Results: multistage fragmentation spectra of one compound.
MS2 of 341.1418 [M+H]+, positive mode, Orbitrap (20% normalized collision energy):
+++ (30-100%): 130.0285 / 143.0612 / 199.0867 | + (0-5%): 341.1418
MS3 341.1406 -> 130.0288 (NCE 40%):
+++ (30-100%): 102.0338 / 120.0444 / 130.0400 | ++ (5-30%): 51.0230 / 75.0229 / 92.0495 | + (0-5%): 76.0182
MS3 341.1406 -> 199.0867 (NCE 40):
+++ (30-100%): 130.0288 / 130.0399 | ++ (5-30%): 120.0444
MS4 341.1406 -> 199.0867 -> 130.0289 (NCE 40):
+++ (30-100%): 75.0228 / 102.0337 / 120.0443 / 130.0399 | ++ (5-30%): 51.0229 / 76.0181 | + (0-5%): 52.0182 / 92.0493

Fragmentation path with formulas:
C18H18FN4O2+ -(C10H14FN3O)-> C8H4NO+
C18H18FN4O2+ -(C6H7FN2O)-> C12H11N2O+ -(C4H7N)-> C8H4NO+
Formula: C18H17FN4O2
Smiles: CCc1ncnc(OC2CCN(C(=O)c3cccc(C#N)c3)C2)c1F
